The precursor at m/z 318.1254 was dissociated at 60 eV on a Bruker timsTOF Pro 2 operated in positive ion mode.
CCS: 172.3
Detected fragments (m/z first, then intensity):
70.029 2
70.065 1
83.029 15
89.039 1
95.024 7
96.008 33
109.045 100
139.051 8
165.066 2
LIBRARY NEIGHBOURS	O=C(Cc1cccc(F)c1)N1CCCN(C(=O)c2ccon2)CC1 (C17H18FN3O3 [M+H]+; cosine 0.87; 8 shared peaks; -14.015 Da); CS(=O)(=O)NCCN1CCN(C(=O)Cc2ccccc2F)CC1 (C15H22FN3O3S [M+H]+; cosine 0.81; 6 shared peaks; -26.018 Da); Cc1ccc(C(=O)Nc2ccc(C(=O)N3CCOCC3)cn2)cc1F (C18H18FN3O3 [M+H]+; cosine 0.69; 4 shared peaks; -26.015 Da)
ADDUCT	[M+H]+
CANDIDATE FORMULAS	C17H20NO3P (+0.1 ppm), C16H16FN3O3 (+1.7 ppm), C14H18F3N3S (+2.4 ppm), C13H23ClF3NS (-3.3 ppm), C19H15N3O2 (+5.4 ppm); 50 CHNOPSFCl formulas within 10 ppm
FORMULA	C16H16FN3O3
FRAGMENTS	139.051 C6H7N2O2+, 109.045 C7H6F+, 96.008 C4H2NO2+
DIAGNOSTIC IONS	109.045 = fluorobenzyl
SMILES	O=C(Cc1ccccc1F)N1CCN(C(=O)c2ccon2)CC1
